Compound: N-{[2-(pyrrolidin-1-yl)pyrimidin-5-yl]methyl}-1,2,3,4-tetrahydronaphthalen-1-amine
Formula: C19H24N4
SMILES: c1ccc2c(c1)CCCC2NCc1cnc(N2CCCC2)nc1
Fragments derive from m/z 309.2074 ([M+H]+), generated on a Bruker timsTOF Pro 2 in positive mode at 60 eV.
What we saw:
164.1192: 100.0 | 108.0565: 99.8 | 131.0860: 43.9 | 68.0495: 27.2 | 91.0543: 24.1 | 129.0704: 23.8 | 135.0922: 23.6 | 70.0647: 23.1 | 95.0602: 21.6 | 148.0881: 19.3 | 150.1019: 16.0 | 162.1011: 14.7
CCS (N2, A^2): 172.6
